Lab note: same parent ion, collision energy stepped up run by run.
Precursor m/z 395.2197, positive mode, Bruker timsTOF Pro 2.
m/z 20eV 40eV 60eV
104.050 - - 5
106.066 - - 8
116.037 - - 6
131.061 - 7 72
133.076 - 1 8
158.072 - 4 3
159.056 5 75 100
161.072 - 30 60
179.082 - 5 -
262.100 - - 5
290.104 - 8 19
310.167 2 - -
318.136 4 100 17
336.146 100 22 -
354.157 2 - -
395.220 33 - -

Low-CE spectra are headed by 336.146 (C18H18N5O2+); high-CE spectra are headed by 159.056 (C9H7N2O+).
ADDUCT	[M+H]+
FRAGMENTS	336.146 C18H18N5O2+; 318.136 C18H16N5O+; 290.104 C16H12N5O+; 161.072 C9H9N2O+; 159.056 C9H7N2O+; 131.061 C8H7N2+
FORMULA	C21H26N6O2
SMILES	CC(C)NC(=O)c1cnn2c1CC(CNC(=O)c1ccc3c(c1)ncn3C)CC2
